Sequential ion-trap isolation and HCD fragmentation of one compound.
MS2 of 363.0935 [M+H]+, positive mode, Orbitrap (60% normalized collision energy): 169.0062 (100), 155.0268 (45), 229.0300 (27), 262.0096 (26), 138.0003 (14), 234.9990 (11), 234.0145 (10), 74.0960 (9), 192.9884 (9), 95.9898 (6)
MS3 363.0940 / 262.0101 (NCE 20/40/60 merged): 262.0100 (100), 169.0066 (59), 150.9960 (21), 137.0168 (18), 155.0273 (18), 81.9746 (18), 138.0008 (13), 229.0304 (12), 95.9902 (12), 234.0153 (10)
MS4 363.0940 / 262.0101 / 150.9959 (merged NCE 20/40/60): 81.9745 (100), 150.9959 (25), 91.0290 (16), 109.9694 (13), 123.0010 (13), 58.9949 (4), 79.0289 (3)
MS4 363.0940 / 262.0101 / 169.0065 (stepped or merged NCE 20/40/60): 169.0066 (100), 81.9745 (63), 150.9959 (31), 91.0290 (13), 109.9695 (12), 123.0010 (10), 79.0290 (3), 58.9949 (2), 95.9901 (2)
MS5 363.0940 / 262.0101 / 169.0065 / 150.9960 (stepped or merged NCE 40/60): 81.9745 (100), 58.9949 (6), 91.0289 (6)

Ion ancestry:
C16H19N4O2S2+, minus C5H11NO gives C11H8N3OS2+, minus C5H5NS gives C6H3N2OS+
1. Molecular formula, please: C16H18N4O2S2
2. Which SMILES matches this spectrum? n1c(-c2cccs2)c2sc(C)nc2c(=O)n1CC(=O)N(CC)CC
